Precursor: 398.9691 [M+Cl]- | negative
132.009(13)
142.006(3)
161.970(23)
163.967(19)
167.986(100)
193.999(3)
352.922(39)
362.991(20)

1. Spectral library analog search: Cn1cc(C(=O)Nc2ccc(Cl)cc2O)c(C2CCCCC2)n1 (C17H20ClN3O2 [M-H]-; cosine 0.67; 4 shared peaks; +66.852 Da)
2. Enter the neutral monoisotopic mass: 363.9993
3. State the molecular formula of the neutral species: C14H9Cl2F3N2O2
4. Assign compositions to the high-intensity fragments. 362.991 C14H8Cl2F3N2O2-; 193.999 C7H4ClF3N-; 167.986 C7H3ClNO2-; 142.006 C6H5ClNO-; 132.009 C7H2NO2-
5. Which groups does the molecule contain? phenol, urea, benzene ring, trifluoromethyl, aryl chloride
6. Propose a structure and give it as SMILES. O=C(Nc1cc(Cl)ccc1O)Nc1cc(C(F)(F)F)ccc1Cl
7. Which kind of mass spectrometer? Orbitrap ID-X
8. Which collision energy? NCE 15/20/60 merged
